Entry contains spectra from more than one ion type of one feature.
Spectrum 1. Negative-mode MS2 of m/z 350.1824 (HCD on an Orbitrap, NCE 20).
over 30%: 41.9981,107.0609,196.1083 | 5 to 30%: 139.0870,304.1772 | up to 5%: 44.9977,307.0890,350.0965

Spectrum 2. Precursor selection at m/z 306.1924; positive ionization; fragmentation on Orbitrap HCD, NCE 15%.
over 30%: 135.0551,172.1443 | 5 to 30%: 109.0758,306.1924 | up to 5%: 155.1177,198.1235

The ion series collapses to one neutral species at 305.1842 from 350.1824 as [M+HCOO]-, 305.1851 from 306.1924 as [M+H]+.
{"formula": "C15H23N5O2", "fragments": "from the [M+HCOO]- precursor, 304.1772 C15H22N5O2-; 196.1083 C9H14N3O2-; 139.0870 C7H11N2O-; 107.0609 C6H7N2-; 41.9981 CNO-", "smiles": "CNC(=O)CN1CCC(NC(=O)Nc2ccnc(C)c2)CC1"}
